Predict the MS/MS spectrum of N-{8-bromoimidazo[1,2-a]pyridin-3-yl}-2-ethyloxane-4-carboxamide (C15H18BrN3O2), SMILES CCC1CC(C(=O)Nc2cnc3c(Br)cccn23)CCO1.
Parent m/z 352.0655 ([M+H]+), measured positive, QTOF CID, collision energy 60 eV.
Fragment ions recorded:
67.0552 4
93.0704 5
95.0856 12
105.0449 8
133.0631 4
155.9446 40
156.9520 19
159.0432 15
182.9562 18
184.9713 100
210.9738 8
211.9821 25
237.9615 61
Ion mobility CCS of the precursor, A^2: 175.1
